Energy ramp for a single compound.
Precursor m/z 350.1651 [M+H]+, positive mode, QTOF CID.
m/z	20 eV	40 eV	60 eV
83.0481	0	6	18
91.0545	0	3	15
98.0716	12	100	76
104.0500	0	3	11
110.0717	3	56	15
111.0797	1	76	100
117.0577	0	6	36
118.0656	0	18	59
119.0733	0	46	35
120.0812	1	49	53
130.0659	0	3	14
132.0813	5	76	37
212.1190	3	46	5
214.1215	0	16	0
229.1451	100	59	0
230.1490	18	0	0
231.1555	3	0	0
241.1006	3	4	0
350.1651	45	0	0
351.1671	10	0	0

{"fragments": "229.1451 C13H17N4+, 212.1190 C13H14N3+, 132.0813 C9H10N+, 130.0659 C9H8N+, 120.0812 C8H10N+, 119.0733 C8H9N+, 118.0656 C8H8N+, 117.0577 C8H7N+", "formula": "C16H23N5O2S", "smiles": "CCc1nc(CNc2ccc(C)c(S(=O)(=O)NC3CC3)c2C)n[nH]1"}
